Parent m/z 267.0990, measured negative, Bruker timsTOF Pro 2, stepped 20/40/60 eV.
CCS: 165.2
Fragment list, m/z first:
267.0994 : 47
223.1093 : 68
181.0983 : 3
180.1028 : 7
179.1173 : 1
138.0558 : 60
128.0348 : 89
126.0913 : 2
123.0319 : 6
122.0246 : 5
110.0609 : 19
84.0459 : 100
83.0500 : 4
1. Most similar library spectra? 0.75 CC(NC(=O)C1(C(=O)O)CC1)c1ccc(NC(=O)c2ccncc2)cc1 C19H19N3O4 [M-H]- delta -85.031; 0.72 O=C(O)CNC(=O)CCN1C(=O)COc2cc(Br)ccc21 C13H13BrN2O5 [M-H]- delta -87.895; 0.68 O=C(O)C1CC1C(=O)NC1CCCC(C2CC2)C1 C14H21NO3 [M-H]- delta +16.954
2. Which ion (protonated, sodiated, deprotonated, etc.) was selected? [M-H]-
3. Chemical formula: C12H16N2O5
4. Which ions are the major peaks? 223.1093 C11H15N2O3-, 180.1028 C10H14NO2-, 138.0558 C7H8NO2-, 128.0348 C5H6NO3-, 122.0246 C6H4NO2-, 110.0609 C6H8NO-, 84.0459 C4H6NO-, 83.0500 C5H7O-
5. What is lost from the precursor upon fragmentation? CO2 (carbon dioxide) to 223.1093
6. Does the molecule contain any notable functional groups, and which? carboxylic acid, amide, imide
7. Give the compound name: 1-{[2,5-dioxo-1-(propan-2-yl)pyrrolidin-3-yl]carbamoyl}cyclopropane-1-carboxylic acid
8. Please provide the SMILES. O=C1C(NC(=O)C2(C(=O)O)CC2)CC(=O)N1C(C)C
